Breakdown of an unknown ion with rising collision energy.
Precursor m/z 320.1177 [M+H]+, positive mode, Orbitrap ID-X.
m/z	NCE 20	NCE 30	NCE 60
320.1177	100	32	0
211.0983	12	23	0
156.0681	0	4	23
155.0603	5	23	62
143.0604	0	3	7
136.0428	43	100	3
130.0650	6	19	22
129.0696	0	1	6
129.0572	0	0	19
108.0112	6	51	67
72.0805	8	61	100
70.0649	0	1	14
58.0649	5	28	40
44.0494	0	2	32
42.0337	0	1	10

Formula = C14H17N5O2S
Smiles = CN(C)S(=O)(=O)CCn1cc(-c2ccc3[nH]ccc3c2)nn1
